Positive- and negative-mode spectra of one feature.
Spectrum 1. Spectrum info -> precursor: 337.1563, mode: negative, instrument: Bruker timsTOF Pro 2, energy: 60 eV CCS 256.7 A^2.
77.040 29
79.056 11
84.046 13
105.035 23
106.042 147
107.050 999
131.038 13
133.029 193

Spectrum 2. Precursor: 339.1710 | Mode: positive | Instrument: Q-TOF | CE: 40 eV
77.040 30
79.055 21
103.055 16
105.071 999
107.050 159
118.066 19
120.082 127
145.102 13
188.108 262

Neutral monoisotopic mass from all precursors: 338.1636 from 337.1563 as [M-H]-; 338.1637 from 339.1710 as [M+H]+.
- Formula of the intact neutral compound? C20H22N2O3
- Which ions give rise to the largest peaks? from the [M+H]+ precursor, 188.108 C12H14NO+, 120.082 C8H10N+, 107.050 C7H7O+, 105.071 C8H9+
- What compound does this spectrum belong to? 2-(2-hydroxyphenyl)-N-({2-[(2-oxopyrrolidin-1-yl)methyl]phenyl}methyl)acetamide
- Which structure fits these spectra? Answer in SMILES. O=C(Cc1ccccc1O)NCc1ccccc1CN1CCCC1=O
